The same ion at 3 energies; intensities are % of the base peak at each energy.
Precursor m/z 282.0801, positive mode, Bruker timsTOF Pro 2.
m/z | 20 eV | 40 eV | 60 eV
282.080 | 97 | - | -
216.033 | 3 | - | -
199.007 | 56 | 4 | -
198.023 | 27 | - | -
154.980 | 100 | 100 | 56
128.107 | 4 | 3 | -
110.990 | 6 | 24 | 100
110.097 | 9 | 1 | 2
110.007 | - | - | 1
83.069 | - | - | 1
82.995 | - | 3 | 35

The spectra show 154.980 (C6H3O3S+) as the strongest signal at low energy, with 110.990 (C5H3OS+) taking its place at high energy.
Adduct	[M+H]+
Formula	C13H15NO4S
Smiles	O=C(O)c1ccc(C(=O)N2CCOC3CCCC32)s1
Name	5-{octahydrocyclopenta[b][1,4]oxazine-4-carbonyl}thiophene-2-carboxylic acid
